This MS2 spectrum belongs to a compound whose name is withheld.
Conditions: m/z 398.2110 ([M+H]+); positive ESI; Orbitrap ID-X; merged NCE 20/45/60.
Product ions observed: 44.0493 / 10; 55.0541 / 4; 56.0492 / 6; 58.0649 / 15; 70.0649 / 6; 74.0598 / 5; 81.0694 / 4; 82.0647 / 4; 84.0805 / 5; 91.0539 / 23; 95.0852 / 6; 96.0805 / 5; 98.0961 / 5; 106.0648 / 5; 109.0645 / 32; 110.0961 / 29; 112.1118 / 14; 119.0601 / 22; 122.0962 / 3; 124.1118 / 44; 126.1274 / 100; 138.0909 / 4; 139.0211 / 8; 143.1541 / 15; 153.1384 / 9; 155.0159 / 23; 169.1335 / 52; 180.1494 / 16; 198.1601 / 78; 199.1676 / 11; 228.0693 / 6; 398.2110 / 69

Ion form [M+H]+; neutral M computed as 398.2110 - 1.0073 = 397.2037.
How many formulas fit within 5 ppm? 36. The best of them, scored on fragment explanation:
C17H25F2N7O2 -0.1 ppm, 99%
C19H31N3O4S +0.5 ppm, 99%
C20H24FN7O +2.7 ppm, 99%
C19H31N3O4S and C17H25F2N7O2 explain the fragments about equally well. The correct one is C19H31N3O4S (+0.5 ppm, RDBE 6).
Sub-formulas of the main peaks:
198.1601 C10H20N3O+, loss of C9H12O3S
169.1335 C9H17N2O+, loss of C10H15NO3S
155.0159 C7H7O2S+, loss of C12H25N3O2
126.1274 C8H16N+, loss of C11H16N2O4S
124.1118 C8H14N+, loss of C11H18N2O4S
119.0601 C7H7N2+, loss of C12H25NO4S
110.0961 C7H12N+, loss of C12H20N2O4S
109.0645 C7H9O+, loss of C12H23N3O3S
91.0539 C7H7+, loss of C12H25N3O4S
Solution: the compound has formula C19H31N3O4S and SMILES Cc1ccc(S(=O)(=O)NC(C(=O)NCC2(C)CCN(C)CC2)C(C)O)cc1.
